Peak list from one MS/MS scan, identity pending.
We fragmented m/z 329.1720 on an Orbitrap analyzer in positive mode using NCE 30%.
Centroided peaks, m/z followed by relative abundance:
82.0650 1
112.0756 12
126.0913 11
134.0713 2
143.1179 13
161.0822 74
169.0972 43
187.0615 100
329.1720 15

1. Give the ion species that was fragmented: [M+H]+
2. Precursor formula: C16H21N6O2+
3. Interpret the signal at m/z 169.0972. C8H13N2O2+
4. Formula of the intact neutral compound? C16H20N6O2
5. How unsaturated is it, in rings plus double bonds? 10
6. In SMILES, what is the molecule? c1cnccc1-n1cc(NC(=O)NCCC2CC(=O)N(C)C2)cn1
